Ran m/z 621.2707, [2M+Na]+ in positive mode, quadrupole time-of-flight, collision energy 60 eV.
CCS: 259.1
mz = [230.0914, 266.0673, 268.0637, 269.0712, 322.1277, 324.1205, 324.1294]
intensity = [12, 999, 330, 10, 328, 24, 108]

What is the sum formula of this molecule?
C14H22ClN3O2
Proposed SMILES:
C1CCN(c2cnn(C(C)(C)C)c(=O)c2Cl)CC1CO
